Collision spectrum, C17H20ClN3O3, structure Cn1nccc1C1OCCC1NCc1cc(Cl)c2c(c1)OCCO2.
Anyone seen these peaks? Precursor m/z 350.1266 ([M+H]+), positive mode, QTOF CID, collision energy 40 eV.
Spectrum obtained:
{"ions": {"95.0613": [5, "C5H7N2+"], "113.0711": [4, "C5H9N2O+"], "155.0263": [8, "C8H8ClO+"], "157.0062": [6, "C7H6ClO2+"], "165.0105": [2, "C9H6ClO+"], "183.0214": [100, "C9H8ClO2+"]}}
CCS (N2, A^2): 200.3
